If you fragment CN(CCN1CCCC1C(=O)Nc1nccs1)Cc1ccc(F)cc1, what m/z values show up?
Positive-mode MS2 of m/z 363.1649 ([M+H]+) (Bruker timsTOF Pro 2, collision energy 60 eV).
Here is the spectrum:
- w [≤ 5 %]: 83.029	96.081 [C6H10N+]	166.103 [C10H13FN+]
- m [5–30 %]: 106.065 [C7H8N+]	124.076 [C7H10NO+]
- s [> 30 %]: 109.045 [C7H6F+]
Collision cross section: 182.3
